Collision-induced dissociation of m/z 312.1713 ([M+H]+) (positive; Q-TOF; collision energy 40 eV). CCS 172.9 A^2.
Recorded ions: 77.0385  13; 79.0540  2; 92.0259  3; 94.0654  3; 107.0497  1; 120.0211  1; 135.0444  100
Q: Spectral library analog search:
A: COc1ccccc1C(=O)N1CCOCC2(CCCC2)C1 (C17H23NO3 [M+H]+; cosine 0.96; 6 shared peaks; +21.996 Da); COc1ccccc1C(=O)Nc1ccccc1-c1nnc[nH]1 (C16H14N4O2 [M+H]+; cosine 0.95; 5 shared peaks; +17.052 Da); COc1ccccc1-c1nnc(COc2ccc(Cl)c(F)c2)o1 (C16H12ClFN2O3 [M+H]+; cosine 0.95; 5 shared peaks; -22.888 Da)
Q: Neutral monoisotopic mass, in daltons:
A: 311.1634
Q: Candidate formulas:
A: C12H27Cl2N5 (-1.1 ppm), C18H21N3O2 (+2.1 ppm), C15H25ClF3N (+4.1 ppm); 26 CHNOPSFCl formulas within 10 ppm
Q: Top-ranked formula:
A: C18H21N3O2
Q: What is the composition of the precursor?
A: C18H22N3O2+
Q: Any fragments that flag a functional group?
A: 135.0444 = methylenedioxybenzyl or methoxybenzoyl; 77.0385 = phenyl
Q: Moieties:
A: amide; methoxy; tertiary amine; benzene ring; pyridine; piperazine
Q: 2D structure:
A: COc1ccccc1C(=O)N1CCN(Cc2cccnc2)CC1
